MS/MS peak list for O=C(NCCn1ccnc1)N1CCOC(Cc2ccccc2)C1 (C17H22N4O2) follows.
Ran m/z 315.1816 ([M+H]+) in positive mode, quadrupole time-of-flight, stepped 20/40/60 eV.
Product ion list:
STRONG, above 30% of base peak	247.1456
MEDIUM, 5-30%	91.0553, 113.0718, 117.0707
WEAK, below 5%	115.0552, 315.1824
